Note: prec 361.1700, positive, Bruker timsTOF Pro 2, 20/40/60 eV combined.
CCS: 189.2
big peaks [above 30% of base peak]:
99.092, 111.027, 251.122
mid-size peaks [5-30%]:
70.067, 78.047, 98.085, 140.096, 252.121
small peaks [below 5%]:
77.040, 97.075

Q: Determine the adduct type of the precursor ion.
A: [M+H]+
Q: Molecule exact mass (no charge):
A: 360.1620
Q: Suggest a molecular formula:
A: C18H24N4O2S
Q: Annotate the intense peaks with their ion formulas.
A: 251.122 C13H19N2OS+; 111.027 C6H7S+; 99.092 C5H11N2+; 98.085 C5H10N2+; 70.067 C4H8N+
Q: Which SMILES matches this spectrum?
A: Cc1ccc(CCC(=O)N2CCN(C)C(c3nc(C4CC4)no3)C2)s1
Q: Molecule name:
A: 1-[3-(3-cyclopropyl-1,2,4-oxadiazol-5-yl)-4-methylpiperazin-1-yl]-3-(5-methylthiophen-2-yl)propan-1-one
